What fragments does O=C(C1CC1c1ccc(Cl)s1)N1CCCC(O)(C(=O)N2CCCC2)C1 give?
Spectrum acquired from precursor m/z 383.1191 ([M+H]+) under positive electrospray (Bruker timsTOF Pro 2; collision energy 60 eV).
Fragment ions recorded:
(72.082,95)
(98.061,148)
(100.076,93)
(110.061,105)
(121.011,292)
(122.019,725)
(150.014,999)
(156.988,132)
Collision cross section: 193.3
